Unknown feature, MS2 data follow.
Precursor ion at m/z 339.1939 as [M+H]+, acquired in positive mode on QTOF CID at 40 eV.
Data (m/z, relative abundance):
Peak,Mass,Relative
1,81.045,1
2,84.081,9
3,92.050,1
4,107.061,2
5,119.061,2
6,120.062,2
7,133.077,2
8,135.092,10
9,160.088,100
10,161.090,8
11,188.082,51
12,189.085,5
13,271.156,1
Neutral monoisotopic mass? 338.1855
Elemental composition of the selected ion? C18H23N6O+
Fragment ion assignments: 188.082 C10H10N3O+, 160.088 C9H10N3+, 135.092 C8H11N2+, 84.081 C5H10N+
Mass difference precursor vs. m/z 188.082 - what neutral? C8H13N3
Neutral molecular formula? C18H22N6O
Give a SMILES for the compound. Cc1cc(C(=O)N2CCCCC2c2ncc[nH]2)c2c(C)nn(C)c2n1
Name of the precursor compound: 2-(1H-imidazol-2-yl)-1-{1,3,6-trimethyl-1H-pyrazolo[3,4-b]pyridine-4-carbonyl}piperidine
